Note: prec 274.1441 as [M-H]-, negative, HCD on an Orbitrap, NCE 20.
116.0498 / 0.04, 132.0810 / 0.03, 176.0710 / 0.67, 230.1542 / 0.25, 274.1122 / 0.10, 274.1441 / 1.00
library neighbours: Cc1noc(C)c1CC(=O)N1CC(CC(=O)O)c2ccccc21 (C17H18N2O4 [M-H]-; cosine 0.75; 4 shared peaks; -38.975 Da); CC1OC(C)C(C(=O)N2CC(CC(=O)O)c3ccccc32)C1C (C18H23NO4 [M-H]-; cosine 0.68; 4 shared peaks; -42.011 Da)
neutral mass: 275.1521
formula: C16H21NO3
groups: carboxylic acid, amide, benzene ring
smiles: CC(C)(C)CC(=O)N1CC(CC(=O)O)c2ccccc21
